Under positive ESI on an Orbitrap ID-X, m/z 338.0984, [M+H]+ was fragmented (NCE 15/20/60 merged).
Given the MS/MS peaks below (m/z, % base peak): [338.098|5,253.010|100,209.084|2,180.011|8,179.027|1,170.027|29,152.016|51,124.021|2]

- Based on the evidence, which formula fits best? C15H19N3O2S2
- Give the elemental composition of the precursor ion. C15H20N3O2S2+
- Connectivity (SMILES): c1c(C)sc2nc(SCC(=O)NC3CCCC3)n(C)c(=O)c12
